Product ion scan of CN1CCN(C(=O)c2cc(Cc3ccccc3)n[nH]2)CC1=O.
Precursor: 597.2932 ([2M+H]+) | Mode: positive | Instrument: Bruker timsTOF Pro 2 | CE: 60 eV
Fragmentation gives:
Mass|abundance
185.0716|1.00
203.0822|0.06
228.1144|0.14
242.1315|0.04
299.1522|0.15
